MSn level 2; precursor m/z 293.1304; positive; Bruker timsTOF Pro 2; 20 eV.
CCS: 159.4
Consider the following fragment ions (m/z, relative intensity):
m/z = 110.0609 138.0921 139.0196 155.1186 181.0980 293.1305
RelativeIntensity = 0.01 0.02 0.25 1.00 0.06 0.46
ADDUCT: [M+H]+
NEUTRAL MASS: 292.1223
PRECURSOR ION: C15H18FN2O3+
FRAGMENTS: 155.1186 C8H15N2O+; 139.0196 C7H4FO2+
FORMULA: C15H17FN2O3
RDBE: 8
GROUPS: amide; phenol; benzene ring; aryl fluoride
SMILES: Cc1noc(C)c1CCCNC(=O)c1c(O)cccc1F
